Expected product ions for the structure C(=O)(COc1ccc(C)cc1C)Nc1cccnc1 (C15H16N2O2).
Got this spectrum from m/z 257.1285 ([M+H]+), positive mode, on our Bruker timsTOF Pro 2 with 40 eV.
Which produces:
# TALL, >30%
135.0559 [C7H7N2O+]
# MEDIUM, 5-30%
94.0527 [C5H6N2+], 107.0607 [C6H7N2+]
# SHORT, <5%
93.0575, 67.0418, 121.0404 [C6H5N2O+]
Ion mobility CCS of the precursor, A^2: 167.6
